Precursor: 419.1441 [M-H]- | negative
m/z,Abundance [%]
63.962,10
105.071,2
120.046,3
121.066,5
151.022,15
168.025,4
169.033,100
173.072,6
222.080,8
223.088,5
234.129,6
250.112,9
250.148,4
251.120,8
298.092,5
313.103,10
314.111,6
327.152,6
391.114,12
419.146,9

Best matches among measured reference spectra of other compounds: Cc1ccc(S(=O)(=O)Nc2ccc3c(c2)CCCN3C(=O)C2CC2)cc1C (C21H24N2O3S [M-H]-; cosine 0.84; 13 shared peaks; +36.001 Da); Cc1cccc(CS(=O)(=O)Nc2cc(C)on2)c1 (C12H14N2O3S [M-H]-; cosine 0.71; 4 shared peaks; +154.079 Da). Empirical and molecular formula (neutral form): C24H24N2O3S. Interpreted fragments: 391.114 C22H19N2O3S-; 169.033 C8H9O2S-; 151.022 C8H7OS-. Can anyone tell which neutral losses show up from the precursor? C2H4 (ethylene) to 391.114. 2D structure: Cc1ccc(C)c(S(=O)(=O)Nc2ccc3c(c2)CCCN3C(=O)c2ccccc2)c1. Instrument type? Orbitrap ID-X. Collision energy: 60% (normalized).
